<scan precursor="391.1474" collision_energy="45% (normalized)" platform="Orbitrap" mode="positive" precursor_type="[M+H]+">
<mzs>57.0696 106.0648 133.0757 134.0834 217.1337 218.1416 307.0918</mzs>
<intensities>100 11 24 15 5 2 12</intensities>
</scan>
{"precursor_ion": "C20H24FN2O3S+", "fragments": "217.1337 C13H17N2O+; 134.0834 C8H10N2+; 133.0757 C8H9N2+; 106.0648 C7H8N+; 57.0696 C4H9+", "formula": "C20H23FN2O3S", "rdbe": "10", "groups": "amide, aniline nitrogen, sulfonamide, benzene ring, aryl fluoride", "smiles": "Cc1cc(F)ccc1S(=O)(=O)Nc1ccc2c(c1)N(C(=O)C(C)(C)C)CC2"}
